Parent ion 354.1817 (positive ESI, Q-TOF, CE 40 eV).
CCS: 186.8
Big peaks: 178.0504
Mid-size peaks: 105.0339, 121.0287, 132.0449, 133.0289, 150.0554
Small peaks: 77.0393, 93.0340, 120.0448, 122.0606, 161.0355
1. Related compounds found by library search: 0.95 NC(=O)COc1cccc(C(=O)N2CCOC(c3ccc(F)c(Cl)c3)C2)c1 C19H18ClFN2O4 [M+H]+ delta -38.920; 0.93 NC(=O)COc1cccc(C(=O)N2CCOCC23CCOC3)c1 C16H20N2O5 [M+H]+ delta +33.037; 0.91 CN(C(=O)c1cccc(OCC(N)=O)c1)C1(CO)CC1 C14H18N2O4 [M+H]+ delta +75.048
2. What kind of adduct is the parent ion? [M+H]+
3. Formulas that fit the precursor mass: C13H23N9OS (-0.6 ppm), C11H25FN7O3P (+1.1 ppm), C20H23N3O3 (+1.4 ppm), C14H29Cl2N5O (-1.4 ppm), C10H24ClF4N7 (+7.5 ppm); 46 CHNOPSFCl formulas within 10 ppm
4. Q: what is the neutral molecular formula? C20H23N3O3
5. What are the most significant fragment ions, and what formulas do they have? 178.0504 C9H8NO3+, 133.0289 C8H5O2+, 121.0287 C7H5O2+
6. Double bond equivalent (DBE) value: 11
7. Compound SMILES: C(=O)(c1cccc(OCC(N)=O)c1)N1CCN(c2cccc(C)c2)CC1
8. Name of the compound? 2-{3-[4-(3-methylphenyl)piperazine-1-carbonyl]phenoxy}acetamide
